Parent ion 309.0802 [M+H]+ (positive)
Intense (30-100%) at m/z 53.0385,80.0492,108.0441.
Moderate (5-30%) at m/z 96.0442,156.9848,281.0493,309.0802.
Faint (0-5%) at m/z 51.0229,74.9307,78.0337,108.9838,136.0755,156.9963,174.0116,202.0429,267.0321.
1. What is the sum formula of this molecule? C15H14ClFN2O2
2. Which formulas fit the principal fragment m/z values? 281.0493 C13H11ClFN2O2+, 156.9848 C7H3ClFO+, 108.0441 C6H6NO+, 96.0442 C5H6NO+, 80.0492 C5H6N+
3. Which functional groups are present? amide; benzene ring; pyridine; aryl fluoride; aryl chloride
4. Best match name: 2-CHLORO-N-[(2-ETHOXYPYRIDIN-3-YL)METHYL]-5-FLUOROBENZAMIDE
5. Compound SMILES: CCOc1ncccc1CNC(=O)c1cc(F)ccc1Cl
6. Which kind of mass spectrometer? Orbitrap ID-X, MSn scans merged into one pseudo-MS2
7. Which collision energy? NCE 20/30/40/60 merged
